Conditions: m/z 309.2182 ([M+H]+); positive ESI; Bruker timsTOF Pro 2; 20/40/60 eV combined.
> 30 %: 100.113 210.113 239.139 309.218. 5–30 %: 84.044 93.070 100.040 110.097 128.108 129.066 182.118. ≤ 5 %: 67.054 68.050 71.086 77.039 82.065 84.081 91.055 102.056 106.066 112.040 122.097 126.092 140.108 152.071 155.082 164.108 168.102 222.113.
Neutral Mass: 308.2100
Formula: C17H28N2O3
Smiles: C12CCC(CC(O)C1)N2C(=O)C1CC(=O)N(C(CC)CC)C1
